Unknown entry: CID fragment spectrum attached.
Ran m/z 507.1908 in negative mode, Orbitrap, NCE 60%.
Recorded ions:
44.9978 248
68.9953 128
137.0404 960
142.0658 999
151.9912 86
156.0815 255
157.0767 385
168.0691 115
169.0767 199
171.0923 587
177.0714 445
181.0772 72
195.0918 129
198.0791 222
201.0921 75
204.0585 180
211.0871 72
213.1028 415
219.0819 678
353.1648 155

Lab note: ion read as [M+HCOO]-, so M = 507.1908 - 44.9982 = 462.1926 Da.
Formula: C25H26F4N2O2, -1.0 ppm, RDBE 12 (one of 112 candidates at 5 ppm).
Major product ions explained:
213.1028 C13H13N2O-, loss of C13H14F4O3
171.0923 C11H11N2-, loss of C15H16F4O4
157.0767 C10H9N2-, loss of C16H18F4O4
142.0658 C10H8N-, loss of C16H19F4NO4
137.0404 C8H6FO-, loss of C18H21F3N2O3
The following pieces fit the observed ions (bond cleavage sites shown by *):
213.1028 *CC(*)(O)CNc1cccc2nc(C)ccc12
171.0923 *CNc1cccc2nc(C)ccc12
157.0767 *Nc1cccc2nc(C)ccc12
142.0658 *c1cccc2nc(C)ccc12
Chemical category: Quinolines and derivatives / Aminoquinolines and derivatives
The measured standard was Mapracorat (C25H26F4N2O2), SMILES Cc1ccc2c(NCC(O)(CC(C)(C)c3cc(F)cc4c3OCC4)C(F)(F)F)cccc2n1.
